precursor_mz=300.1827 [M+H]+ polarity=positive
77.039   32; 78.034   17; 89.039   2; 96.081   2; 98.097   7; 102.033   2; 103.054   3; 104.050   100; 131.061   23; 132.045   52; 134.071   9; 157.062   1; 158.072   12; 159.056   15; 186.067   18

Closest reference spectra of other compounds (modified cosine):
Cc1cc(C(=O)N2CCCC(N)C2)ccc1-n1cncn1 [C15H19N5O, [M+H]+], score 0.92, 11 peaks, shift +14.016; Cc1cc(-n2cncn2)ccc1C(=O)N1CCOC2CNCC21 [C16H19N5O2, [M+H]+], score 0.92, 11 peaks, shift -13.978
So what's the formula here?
C16H21N5O
Mass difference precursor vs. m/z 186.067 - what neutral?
C6H14N2
Predicted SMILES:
N(C(=O)c1ccc(-n2cncn2)cc1C)C1CCN(C)CC1
MS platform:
Bruker timsTOF Pro 2
CE:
60 eV
CCS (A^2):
178.4
